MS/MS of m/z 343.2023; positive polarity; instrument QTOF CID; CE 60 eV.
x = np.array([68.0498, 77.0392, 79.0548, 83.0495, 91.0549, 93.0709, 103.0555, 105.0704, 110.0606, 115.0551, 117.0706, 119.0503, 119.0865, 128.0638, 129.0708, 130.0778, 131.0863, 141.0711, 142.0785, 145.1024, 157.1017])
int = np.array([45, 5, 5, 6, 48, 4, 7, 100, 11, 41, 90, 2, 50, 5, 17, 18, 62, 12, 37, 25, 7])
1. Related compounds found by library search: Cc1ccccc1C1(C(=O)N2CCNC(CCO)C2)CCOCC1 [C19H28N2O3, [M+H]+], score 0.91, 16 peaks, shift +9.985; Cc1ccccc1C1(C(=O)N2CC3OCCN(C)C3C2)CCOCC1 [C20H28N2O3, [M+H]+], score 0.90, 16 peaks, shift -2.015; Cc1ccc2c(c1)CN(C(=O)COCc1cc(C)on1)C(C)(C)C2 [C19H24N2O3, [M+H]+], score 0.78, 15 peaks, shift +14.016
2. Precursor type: [M+H]+
3. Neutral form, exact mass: 342.1943
4. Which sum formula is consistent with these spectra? C20H26N2O3
5. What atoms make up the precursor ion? C20H27N2O3+
6. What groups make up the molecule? amide, benzene ring
7. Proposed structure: Cc1ccccc1C1(C(=O)N(C)Cc2c(C)noc2C)CCOCC1
